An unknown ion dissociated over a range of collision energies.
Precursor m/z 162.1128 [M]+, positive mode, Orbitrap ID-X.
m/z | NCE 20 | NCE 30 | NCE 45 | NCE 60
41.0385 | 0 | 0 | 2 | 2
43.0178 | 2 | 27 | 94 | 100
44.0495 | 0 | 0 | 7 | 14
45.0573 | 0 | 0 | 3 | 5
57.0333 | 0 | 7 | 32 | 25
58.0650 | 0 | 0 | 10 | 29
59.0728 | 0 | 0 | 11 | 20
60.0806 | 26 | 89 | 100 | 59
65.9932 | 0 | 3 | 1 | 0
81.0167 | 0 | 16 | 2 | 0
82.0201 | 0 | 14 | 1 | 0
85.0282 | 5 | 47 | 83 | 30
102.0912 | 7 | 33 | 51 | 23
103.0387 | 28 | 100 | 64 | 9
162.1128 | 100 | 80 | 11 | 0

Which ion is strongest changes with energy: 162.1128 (C7H16NO3+) at the low end, 43.0178 (C2H3O+) at the high end.
Question: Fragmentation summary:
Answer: 103.0387 C4H7O3+; 102.0912 C5H12NO+; 85.0282 C4H5O2+; 60.0806 C3H10N+; 59.0728 C3H9N+; 58.0650 C3H8N+; 57.0333 C3H5O+; 44.0495 C2H6N+
Question: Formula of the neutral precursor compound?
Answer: C7H16NO3+
Question: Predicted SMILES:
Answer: C[N+](C)(C)CC(O)CC(=O)O
Question: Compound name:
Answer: L-carnitine
Question: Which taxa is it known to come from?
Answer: Homo sapiens, Caenorhabditis elegans
